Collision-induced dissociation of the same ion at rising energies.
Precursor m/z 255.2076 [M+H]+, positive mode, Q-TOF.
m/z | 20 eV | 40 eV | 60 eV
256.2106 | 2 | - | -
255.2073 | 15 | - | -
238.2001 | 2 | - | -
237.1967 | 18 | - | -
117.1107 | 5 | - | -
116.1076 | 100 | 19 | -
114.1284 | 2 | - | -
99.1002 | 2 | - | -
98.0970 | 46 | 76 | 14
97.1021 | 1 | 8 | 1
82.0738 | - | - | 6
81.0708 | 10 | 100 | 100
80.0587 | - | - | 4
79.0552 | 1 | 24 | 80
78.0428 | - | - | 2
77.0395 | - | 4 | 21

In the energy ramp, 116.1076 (C6H14NO+) starts as the base peak and 81.0708 (C6H9+) ends as it.
- Give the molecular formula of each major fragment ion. 237.1967 C14H25N2O+; 116.1076 C6H14NO+; 98.0970 C6H12N+; 81.0708 C6H9+; 79.0552 C6H7+; 77.0395 C6H5+
- Give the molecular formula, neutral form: C14H26N2O2
- Structure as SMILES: C(NC(=O)NC1CCC(C)CC1)C1CCCC1O
